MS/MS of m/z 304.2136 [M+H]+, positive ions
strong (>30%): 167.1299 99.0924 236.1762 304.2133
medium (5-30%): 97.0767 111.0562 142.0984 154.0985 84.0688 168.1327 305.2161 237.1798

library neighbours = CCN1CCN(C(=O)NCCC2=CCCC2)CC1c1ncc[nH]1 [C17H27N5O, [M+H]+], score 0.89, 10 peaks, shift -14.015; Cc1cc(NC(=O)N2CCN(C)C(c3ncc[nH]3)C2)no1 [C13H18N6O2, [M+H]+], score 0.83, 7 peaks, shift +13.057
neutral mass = 303.2059
candidate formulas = C16H25N5O (+1.4 ppm), C13H26FN5O2 (-2.4 ppm), C16H33NS2 (+2.9 ppm), C15H29NO5 (+5.8 ppm), C13H29N5OS (-9.8 ppm); 8 CHNOPSFCl formulas within 10 ppm
formula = C16H25N5O
smiles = CN1CCN(C(=O)NCCC2=CCCC2)CC1c1ncc[nH]1
instrument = Bruker timsTOF Pro 2
collision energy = stepped 20/40/60 eV
ccs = 174.0
